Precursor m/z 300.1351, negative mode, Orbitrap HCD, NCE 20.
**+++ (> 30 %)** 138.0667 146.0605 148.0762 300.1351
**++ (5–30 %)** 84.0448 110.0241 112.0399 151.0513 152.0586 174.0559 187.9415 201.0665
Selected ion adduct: [M-H]-. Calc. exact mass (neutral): 301.1426. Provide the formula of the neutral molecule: C16H19N3O3. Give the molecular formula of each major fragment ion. 174.0559 C10H8NO2-, 152.0586 C7H8N2O2-, 151.0513 C7H7N2O2-, 148.0762 C9H10NO-, 146.0605 C9H8NO-, 138.0667 C6H8N3O-, 110.0241 C5H4NO2-, 84.0448 C4H6NO-. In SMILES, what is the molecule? CCc1onc(C)c1NC(=O)N1CCc2ccc(O)cc2C1.
